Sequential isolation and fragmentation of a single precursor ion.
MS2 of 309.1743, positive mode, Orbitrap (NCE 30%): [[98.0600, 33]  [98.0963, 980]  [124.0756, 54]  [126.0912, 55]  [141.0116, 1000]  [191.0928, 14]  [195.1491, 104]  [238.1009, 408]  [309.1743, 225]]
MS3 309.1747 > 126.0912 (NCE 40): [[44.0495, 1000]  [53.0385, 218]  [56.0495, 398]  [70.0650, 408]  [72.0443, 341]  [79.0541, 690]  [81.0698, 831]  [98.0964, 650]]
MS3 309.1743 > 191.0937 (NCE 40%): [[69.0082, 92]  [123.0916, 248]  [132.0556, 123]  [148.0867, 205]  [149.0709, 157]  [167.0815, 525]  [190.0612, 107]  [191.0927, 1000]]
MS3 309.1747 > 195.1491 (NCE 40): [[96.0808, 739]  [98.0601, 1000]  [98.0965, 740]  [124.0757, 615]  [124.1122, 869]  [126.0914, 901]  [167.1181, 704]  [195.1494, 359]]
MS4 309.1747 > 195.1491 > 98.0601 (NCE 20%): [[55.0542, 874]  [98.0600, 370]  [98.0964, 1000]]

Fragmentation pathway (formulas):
C15H25N4OS+ -(C8H13N3S)-> C7H12NO+
C15H25N4OS+ -(C4H6N2S)-> C11H19N2O+ -(C6H11N)-> C5H8NO+
Q: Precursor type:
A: [M+H]+
Q: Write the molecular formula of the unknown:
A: C15H24N4OS
Q: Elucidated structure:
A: CNc1ncc(C(=O)N2CCCC(N3CCCC3)CC2)s1
